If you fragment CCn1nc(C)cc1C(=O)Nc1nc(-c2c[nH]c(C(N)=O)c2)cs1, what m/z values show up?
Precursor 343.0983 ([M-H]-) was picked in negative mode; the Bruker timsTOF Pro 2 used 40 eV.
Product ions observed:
masses <- c(81.0465, 122.0068, 149.0469, 161.9892, 177.0781, 187.9922, 188.9998, 190.0079, 215.9871, 299.0604, 300.0932, 326.0725)
heights <- c(10, 4, 13, 8, 100, 48, 16, 20, 86, 17, 11, 29)
ann <- c("C4H5N2-", NA, NA, NA, NA, "C8H2N3OS-", NA, "C8H4N3OS-", "C9H2N3O2S-", "C14H11N4O2S-", "C14H14N5OS-", "C15H12N5O2S-")
